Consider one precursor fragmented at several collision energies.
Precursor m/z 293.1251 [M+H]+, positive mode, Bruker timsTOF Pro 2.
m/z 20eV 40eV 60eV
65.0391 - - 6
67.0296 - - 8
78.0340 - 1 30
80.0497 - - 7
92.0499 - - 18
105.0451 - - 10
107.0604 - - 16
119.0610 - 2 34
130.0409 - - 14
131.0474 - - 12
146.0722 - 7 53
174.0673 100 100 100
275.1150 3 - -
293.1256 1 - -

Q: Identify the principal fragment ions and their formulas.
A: 174.0673 C9H8N3O+; 146.0722 C8H8N3+; 130.0409 C7H4N3+
Q: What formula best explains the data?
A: C13H16N4O4
Q: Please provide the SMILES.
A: COC(=O)C(CO)NC(=O)c1cnn2c(C)cc(C)nc12
